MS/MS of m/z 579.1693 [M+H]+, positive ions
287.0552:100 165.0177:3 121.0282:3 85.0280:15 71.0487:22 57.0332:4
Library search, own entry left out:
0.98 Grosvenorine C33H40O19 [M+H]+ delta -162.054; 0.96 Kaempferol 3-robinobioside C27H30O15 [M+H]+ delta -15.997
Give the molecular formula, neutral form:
C27H30O14
Fragment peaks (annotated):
287.0552 C15H11O6+; 85.0280 C4H5O2+; 71.0487 C4H7O+
Class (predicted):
Flavonoid glycosides
Biosynthetic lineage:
Shikimates and Phenylpropanoids > Flavonoids > Flavonols
Please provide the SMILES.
C1(C)OC(Oc2c(-c3ccc(O)cc3)oc3cc(OC4OC(C)C(O)C(O)C4O)cc(O)c3c2=O)C(O)C(O)C1O
Name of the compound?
Kaempferitrin
List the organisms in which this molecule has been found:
Arabidopsis thaliana, Chenopodiastrum murale and 35 more
Instrument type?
Orbitrap ID-X
CE:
NCE 60
